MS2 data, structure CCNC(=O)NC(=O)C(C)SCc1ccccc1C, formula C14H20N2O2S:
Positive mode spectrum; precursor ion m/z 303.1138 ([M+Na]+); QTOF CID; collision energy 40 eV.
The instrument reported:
[82.030, 439]
[110.044, 999]
[116.059, 461]
[124.016, 106]
[129.046, 52]
[143.086, 739]
[171.058, 172]
[268.101, 43]
